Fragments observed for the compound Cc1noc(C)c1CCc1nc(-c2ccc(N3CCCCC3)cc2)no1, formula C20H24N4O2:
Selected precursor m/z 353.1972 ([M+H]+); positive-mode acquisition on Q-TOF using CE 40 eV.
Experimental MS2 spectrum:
202.134:100[C12H16N3+] 110.061:72[C6H8NO+] 243.137:40 146.072:36[C8H8N3+] 297.135:29[C16H17N4O2+] 203.128:23 187.123:23 152.071:20
Collision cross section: 195.8
